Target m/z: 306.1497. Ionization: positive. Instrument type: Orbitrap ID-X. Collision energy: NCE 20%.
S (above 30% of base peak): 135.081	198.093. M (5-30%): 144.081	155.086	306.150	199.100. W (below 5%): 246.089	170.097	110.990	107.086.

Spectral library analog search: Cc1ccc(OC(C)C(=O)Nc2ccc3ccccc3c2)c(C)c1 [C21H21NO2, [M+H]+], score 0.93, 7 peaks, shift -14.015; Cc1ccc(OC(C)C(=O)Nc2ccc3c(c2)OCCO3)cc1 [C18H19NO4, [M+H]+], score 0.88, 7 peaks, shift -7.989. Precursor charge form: [M+H]+. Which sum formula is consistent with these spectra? C20H19NO2. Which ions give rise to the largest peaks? 198.093 C13H12NO+; 144.081 C10H10N+; 135.081 C9H11O+. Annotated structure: Cc1ccc(OC(C)C(=O)Nc2cccc3ccccc23)cc1.
